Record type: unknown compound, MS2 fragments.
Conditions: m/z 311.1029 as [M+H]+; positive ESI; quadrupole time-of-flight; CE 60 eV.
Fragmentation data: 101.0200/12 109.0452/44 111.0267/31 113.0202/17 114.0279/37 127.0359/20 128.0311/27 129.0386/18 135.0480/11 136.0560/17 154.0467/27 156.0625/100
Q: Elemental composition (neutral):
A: C15H16F2N2OS
Q: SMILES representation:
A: CC(Nc1ccc(F)c(F)c1)C(=O)NCCc1cccs1
